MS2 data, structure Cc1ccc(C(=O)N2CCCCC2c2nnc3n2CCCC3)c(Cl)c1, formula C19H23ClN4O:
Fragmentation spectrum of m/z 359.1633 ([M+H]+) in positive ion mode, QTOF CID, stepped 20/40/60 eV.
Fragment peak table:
m/z = 359.165 276.091 236.085 153.011 125.016 124.088 89.040
relative abundance = 100 8 3 94 15 27 2
label = [C19H24ClN4O+] - [C13H15ClNO+] [C8H6ClO+] [C7H6Cl+] [C6H10N3+] [C7H5+]
CCS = 184.6
